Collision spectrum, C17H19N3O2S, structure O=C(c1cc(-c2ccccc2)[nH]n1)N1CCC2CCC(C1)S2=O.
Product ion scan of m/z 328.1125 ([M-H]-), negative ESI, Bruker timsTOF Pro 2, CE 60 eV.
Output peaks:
85.012 181 C4H5S-
111.027 57 C6H7S-
115.056 98
140.054 36 C7H10NS-
141.034 84
143.061 999 C9H7N2-
168.057 133 C10H6N3-
170.036 24
170.050 49 C10H6N2O-
171.057 25 C10H7N2O-
181.075 21
197.071 38 C12H9N2O-
198.069 20 C11H8N3O-
210.067 332 C12H8N3O-
212.083 23 C12H10N3O-
224.082 33 C13H10N3O-
